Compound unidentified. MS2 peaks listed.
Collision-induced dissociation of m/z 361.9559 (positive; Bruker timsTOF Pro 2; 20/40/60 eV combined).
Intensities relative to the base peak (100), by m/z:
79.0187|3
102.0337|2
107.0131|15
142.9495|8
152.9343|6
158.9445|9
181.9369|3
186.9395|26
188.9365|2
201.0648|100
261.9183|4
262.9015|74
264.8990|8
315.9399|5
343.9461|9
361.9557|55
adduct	[M+H]+
formula	C9H8BrN5O4S
smiles	Cn1nnc(NS(=O)(=O)c2ccc(Br)c(C(=O)O)c2)n1
